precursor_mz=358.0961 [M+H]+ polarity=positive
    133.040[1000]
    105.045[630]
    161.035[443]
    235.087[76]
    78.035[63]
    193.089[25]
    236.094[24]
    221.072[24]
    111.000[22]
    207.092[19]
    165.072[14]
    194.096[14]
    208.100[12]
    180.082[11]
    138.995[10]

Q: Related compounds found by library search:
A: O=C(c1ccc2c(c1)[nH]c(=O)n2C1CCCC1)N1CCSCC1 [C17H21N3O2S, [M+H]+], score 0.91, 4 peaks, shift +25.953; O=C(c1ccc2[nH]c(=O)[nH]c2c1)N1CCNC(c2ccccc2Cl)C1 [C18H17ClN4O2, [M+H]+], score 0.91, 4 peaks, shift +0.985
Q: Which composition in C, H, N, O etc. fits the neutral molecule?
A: C18H16ClN3O3
Q: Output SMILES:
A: O=C(c1ccc2[nH]c(=O)[nH]c2c1)N1CCOC(c2ccc(Cl)cc2)C1
Q: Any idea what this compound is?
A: 5-[(2S)-2-(4-chlorophenyl)morpholine-4-carbonyl]-2,3-dihydro-1H-1,3-benzodiazol-2-one
Q: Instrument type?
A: Bruker timsTOF Pro 2
Q: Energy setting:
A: 60 eV
Q: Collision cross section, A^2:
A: 189.5
